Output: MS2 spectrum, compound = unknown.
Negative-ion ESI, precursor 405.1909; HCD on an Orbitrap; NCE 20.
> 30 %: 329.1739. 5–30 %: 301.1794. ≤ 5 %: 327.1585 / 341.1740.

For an [M+HCOO]- ion, the uncharged species has mass 405.1909 - 44.9982 = 360.1927 Da.
Against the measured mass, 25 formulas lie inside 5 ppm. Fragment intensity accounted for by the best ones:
C16H29ClN4O3 -0.3 ppm, 100%
C11H26F2N6O5 -1.6 ppm, 100%
C21H28O5 -2.7 ppm, 100%
C12H30FN4O5P -3.0 ppm, 100%
C13H30ClFN4O4 -3.5 ppm, 100%
Equal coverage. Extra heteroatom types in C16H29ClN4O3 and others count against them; C21H28O5 stands (-2.7 ppm, RDBE 8).
MS2 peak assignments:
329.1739 C20H25O4-, loss of C2H4O3
301.1794 C19H25O3-, loss of C3H4O4
Putative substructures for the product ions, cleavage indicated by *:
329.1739 *C(=O)C1(O)CCC2C3CCC4=CC(=O)CCC4(C)C3C(=O)CC21C
301.1794 *C1(O)CCC2C3CCC4=CC(=O)CCC4(C)C3C(=O)CC21C
Identified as cortisone (C21H28O5); SMILES: CC12CCC(=O)C=C1CCC1C2C(=O)CC2(C)C1CCC2(O)C(=O)CO
Pathway/superclass/class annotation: Terpenoids > Steroids > Pregnane steroids
Source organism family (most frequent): Hominidae
